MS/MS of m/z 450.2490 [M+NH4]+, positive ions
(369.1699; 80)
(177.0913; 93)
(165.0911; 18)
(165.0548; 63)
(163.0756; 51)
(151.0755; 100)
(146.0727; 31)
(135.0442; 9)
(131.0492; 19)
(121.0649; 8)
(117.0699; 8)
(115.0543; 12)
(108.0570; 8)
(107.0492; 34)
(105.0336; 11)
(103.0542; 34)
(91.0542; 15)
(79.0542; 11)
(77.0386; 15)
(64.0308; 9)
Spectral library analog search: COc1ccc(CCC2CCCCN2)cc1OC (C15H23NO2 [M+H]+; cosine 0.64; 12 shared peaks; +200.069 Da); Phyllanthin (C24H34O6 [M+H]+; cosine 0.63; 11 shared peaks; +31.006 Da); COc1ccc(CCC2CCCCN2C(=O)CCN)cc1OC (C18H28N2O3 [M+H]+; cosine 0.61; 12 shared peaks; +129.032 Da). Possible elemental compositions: C24H32O7 (+0.9 ppm), C10H26F6N10O2 (+1.7 ppm), C21H33FO8 (-1.8 ppm), C22H37FO3S2 (-3.8 ppm), C15H37N4O6PS (-4.6 ppm); 66 CHNOPSFCl formulas within 5 ppm. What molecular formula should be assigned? C24H32O7. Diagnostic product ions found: 107.0492 = hydroxybenzyl; 91.0542 = benzyl/tropylium; 77.0386 = phenyl. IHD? 9. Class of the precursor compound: Lignans, neolignans and related compounds > Dibenzylbutane lignans. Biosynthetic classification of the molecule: Shikimates and Phenylpropanoids; Lignans; Dibenzylbutane lignans. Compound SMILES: COCC(Cc1ccc(OC)c(OC)c1)C(COC)Cc1cc(OC)c2c(c1)OCO2. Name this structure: Niranthin. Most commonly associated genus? Phyllanthus. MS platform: Orbitrap ID-X, MSn scans merged into one pseudo-MS2. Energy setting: stepped or merged NCE 15/20/30/40/60.
